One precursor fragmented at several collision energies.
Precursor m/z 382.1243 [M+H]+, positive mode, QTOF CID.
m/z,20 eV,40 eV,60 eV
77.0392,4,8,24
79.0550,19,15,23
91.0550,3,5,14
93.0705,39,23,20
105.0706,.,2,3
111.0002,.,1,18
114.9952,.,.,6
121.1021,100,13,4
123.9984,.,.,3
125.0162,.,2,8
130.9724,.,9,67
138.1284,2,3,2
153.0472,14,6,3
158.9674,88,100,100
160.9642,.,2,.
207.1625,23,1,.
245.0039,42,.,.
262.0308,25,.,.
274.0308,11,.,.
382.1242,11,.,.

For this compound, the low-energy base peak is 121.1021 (C9H13+) and the high-energy base peak is 158.9674 (C6H4ClOS+).
Which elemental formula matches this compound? C19H24ClNO3S
Give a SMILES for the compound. CC(C)(C(=O)N1CC2(CCC2)C1C1CC1)S(=O)(=O)c1ccc(Cl)cc1
Proposed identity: 2-(4-chlorobenzenesulfonyl)-1-{1-cyclopropyl-2-azaspiro[3.3]heptan-2-yl}-2-methylpropan-1-one
